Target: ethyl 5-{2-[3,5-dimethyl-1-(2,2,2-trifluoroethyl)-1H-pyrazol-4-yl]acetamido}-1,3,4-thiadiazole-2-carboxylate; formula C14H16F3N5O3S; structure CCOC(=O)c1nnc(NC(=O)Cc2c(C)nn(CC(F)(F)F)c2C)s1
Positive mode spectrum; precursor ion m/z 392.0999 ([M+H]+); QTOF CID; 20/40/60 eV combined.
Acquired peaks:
191.0798 (1000); 219.0746 (785); 392.1007 (438); 127.9918 (292); 174.0338 (214); 124.0374 (172); 146.0024 (123); 261.0964 (44); 99.9967 (42); 346.0591 (36); 122.0841 (24); 150.0527 (22)
Collision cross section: 189.0
